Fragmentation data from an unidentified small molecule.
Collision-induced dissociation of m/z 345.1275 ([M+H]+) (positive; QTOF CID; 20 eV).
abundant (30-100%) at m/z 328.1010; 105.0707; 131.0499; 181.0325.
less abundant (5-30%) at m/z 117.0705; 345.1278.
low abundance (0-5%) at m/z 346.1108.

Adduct [M+H]+ -> M = 345.1275 - 1.0073 = 344.1202 Da
Of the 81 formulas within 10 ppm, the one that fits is C18H20N2O3S (+2.2 ppm, RDBE 10).
Explained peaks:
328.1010 C18H18NO3S+, loss of ammonia (H3N)
181.0325 C9H9O2S+, loss of C9H12N2O
131.0499 C9H7O+, loss of C9H14N2O2S
117.0705 C9H9+, loss of C9H12N2O3S
105.0707 C8H9+, loss of C10H12N2O3S
Annotation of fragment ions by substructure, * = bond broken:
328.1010 *Cc1ccc(CC(=O)NC2CS(=O)(=O)Cc3ccccc32)cc1
181.0325 *C1CS(=O)(=O)Cc2ccccc21
131.0499 *Cc1ccc(CC(*)=O)cc1
105.0707 *Cc1ccc(C*)cc1
Result: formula C18H20N2O3S, SMILES NCc1ccc(CC(=O)NC2CS(=O)(=O)Cc3ccccc32)cc1
Chiral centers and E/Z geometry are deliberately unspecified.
